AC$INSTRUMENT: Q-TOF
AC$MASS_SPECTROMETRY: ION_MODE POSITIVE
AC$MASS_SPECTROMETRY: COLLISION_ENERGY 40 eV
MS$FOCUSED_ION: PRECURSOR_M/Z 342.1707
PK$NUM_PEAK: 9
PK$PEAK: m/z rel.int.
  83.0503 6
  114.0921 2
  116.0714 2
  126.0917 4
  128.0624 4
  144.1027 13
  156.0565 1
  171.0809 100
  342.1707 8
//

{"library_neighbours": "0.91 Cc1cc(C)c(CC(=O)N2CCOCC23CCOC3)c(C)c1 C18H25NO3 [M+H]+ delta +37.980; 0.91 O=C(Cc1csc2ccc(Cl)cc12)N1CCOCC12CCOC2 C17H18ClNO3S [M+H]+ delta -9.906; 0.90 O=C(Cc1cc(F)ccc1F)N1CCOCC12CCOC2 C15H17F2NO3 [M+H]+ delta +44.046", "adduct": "[M+H]+", "neutral_mass": "341.1627", "candidate_formulas": "C20H23NO4 (+2.1 ppm), C10H24FN7O3S (-3.3 ppm), C14H24N5O3P (+5.1 ppm), C18H20FN5O (-5.2 ppm); 40 CHNOPSFCl formulas within 10 ppm", "formula": "C20H23NO4", "smiles": "c1(OC)ccc2cccc(CC(=O)N3CCOCC34CCOC4)c2c1"}
